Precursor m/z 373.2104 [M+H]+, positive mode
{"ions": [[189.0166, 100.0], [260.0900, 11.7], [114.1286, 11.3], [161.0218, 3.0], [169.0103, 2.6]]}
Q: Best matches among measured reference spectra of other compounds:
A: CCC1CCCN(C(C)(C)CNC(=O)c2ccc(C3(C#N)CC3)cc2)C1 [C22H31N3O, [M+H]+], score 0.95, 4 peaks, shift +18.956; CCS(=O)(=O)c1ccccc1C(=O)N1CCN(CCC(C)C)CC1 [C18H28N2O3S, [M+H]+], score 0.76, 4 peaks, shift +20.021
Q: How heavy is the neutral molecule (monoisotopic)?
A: 372.2025
Q: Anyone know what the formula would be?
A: C19H27F3N2O2
Q: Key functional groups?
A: amide; phenol; tertiary amine; benzene ring; piperidine; trifluoromethyl
Q: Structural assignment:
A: CCC1CCCN(C(C)(C)CNC(=O)c2cc(O)ccc2C(F)(F)F)C1
Q: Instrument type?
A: Bruker timsTOF Pro 2
Q: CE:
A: 40 eV
Q: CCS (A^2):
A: 190.8
